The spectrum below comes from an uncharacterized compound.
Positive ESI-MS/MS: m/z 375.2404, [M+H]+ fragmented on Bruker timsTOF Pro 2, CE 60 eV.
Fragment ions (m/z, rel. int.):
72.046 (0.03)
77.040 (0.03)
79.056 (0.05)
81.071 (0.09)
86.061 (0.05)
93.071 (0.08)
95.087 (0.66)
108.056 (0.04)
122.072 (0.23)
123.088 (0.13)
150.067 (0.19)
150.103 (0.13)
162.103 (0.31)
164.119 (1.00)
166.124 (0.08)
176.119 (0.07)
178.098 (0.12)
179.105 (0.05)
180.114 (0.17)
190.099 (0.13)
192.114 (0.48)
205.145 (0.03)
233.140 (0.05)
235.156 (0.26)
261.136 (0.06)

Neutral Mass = 374.2318
Precursor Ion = C20H31N4O3+
Formula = C20H30N4O3
Groups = amide, alcohol, aniline nitrogen, morpholine, pyrrolidine, pyrimidine
Smiles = O=C(CC1(O)CCCCC1)N1CCOC(c2ccnc(N3CCCC3)n2)C1
